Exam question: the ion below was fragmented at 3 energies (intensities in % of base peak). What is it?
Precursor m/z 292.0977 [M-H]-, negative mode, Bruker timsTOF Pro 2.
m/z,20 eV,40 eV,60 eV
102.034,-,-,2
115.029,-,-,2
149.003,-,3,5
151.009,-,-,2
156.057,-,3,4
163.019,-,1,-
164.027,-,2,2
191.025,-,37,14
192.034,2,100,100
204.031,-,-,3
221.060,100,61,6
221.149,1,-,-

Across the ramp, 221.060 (C10H10ClN4-) is the base peak at the low end and 192.034 (C9H7ClN3-) at the high end.
Formula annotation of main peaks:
221.060 C10H10ClN4-, 192.034 C9H7ClN3-
Predicted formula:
C13H16ClN5O
In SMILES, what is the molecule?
CCNC(=O)NCCc1nc(-c2ccc(Cl)cc2)n[nH]1
